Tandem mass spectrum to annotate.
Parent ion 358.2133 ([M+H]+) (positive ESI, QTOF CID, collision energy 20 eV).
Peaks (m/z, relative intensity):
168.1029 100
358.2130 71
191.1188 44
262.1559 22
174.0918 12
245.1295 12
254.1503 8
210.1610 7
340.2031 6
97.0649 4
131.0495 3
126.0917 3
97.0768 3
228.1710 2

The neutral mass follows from [M+H]+ as 358.2133 - 1.0073 = 357.2060 Da.
41 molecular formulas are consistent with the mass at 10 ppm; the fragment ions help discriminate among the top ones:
C13H27N9OS +0.3 ppm, 100%
C20H27N3O3 +2.2 ppm, 100%
C14H28N7O2P +5.1 ppm, 95%
C13H24FN9O2 +6.5 ppm, 100%
Parsimony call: C20H27N3O3 (+2.2 ppm, RDBE 9) beats C13H27N9OS, which covers the fragments equally but needs more heteroatom kinds.
Consistent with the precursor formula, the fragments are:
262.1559 C14H20N3O2+, loss of C6H8O
254.1503 C12H20N3O3+, loss of C8H8
245.1295 C14H17N2O2+, loss of C6H11NO
210.1610 C11H20N3O+, loss of C9H8O2
191.1188 C11H15N2O+, loss of C9H13NO2
174.0918 C11H12NO+, loss of C9H16N2O2
168.1029 C9H14NO2+, loss of C11H14N2O
Rough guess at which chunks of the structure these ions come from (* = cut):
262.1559 *NCCC(=O)N1CCNC(=O)CC1c1ccccc1
254.1503 *C(=O)NCCN(*)C(=O)CCNC(=O)C1CCCC1
245.1295 *CCC(=O)N1CCNC(=O)CC1c1ccccc1
191.1188 *N1CCNC(=O)CC1c1ccccc1
Note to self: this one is O=C1CC(c2ccccc2)N(C(=O)CCNC(=O)C2CCCC2)CCN1, C20H27N3O3.
